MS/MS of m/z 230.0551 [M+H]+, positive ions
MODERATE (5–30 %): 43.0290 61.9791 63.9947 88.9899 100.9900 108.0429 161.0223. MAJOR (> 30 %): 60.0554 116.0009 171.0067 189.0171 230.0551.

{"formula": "C6H8ClN7O", "fragments": "171.0067 C5H4ClN4O+; 108.0429 C4H4N4+; 60.0554 CH6N3+; 43.0290 CH3N2+", "class": "Diazines / Pyrazines", "name": "Amiloride", "smiles": "NC(N)=NC(=O)c1nc(Cl)c(N)nc1N", "instrument": "Orbitrap ID-X", "collision_energy": "merged NCE 20/30/60"}
